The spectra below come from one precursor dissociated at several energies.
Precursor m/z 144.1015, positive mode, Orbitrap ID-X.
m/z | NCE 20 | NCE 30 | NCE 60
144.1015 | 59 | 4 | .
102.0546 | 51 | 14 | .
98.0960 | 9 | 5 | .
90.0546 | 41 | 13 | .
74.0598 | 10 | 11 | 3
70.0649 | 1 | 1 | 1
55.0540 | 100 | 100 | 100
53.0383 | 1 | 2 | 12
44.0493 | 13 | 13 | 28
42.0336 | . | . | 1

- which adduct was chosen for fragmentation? [M+H]+
- Which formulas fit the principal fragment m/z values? 102.0546 C4H8NO2+, 90.0546 C3H8NO2+, 74.0598 C3H8NO+, 55.0540 C4H7+, 53.0383 C4H5+, 44.0493 C2H6N+
- Assigned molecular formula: C7H13NO2
- Annotated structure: CN(CC(=O)O)C1CCC1
